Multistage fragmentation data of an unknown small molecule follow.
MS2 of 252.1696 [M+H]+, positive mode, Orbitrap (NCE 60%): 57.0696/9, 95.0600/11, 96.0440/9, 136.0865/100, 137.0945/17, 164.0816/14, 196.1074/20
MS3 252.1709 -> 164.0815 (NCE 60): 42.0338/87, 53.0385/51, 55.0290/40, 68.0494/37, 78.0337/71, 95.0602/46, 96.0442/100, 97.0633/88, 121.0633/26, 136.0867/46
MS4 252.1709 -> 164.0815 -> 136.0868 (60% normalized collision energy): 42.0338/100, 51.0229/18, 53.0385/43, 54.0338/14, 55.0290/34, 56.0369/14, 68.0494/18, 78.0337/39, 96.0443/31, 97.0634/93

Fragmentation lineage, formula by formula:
C13H22N3O2+ -(C5H12O)-> C8H10N3O+ -(CO)-> C7H10N3+
{"formula": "C13H21N3O2", "smiles": "COC(=O)C1CCc2nnc(CC(C)(C)C)n2C1"}
